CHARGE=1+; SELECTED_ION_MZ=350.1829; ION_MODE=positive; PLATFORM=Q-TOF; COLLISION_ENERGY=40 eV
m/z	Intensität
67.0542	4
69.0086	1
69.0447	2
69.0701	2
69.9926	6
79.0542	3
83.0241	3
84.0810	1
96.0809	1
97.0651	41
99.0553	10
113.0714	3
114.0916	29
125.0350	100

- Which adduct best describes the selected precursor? [M+H]+
- Give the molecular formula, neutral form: C16H23N5O4
- What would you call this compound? 3-(5-methyl-1,2-oxazol-3-yl)-1-[(oxan-4-yl)[3-(propan-2-yl)-1,2,4-oxadiazol-5-yl]methyl]urea
- Structure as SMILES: Cc1cc(NC(=O)NC(c2nc(C(C)C)no2)C2CCOCC2)no1
